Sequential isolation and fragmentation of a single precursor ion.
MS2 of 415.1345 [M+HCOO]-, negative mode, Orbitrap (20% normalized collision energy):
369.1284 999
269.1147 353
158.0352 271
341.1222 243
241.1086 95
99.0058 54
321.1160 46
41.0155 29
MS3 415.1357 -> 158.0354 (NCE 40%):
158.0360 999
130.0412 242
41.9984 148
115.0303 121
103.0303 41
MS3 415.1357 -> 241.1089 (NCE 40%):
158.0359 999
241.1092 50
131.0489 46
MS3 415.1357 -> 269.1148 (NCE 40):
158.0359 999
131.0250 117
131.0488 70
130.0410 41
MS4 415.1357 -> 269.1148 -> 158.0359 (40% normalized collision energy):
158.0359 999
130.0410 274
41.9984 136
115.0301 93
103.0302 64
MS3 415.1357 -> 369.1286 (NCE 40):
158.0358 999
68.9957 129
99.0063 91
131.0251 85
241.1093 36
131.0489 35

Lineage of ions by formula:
C16H18F3N6O4- -(C3H5F3O3)-> C13H13N6O-
C16H18F3N6O4- -(CH2O2)-> C15H16F3N6O2-
Q: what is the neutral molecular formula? C15H17F3N6O2. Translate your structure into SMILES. O=C(Nc1ccc(-n2cnnn2)cc1)N1CCCC(OCC(F)(F)F)C1.
